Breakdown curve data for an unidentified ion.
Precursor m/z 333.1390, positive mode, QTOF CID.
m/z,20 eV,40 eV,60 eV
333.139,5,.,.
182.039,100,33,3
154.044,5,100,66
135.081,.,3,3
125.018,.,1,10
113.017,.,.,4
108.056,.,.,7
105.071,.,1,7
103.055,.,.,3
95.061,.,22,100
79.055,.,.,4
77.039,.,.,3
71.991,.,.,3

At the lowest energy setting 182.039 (C7H8N3OS+) is the base peak; at the highest, 95.061 (C5H7N2+) is.
ADDUCT	[M+H]+
FORMULA	C16H20N4O2S
SMILES	COc1ccccc1CCNC(=O)CSc1nc(C)cc(N)n1
